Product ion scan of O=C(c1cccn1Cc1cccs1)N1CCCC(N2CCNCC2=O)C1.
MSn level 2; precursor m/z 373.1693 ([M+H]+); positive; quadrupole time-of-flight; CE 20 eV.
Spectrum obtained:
ABUNDANT [30-100%]	190.0327,373.1701
LESS ABUNDANT [5-30%]	97.0109,184.1452,192.0294,210.1243
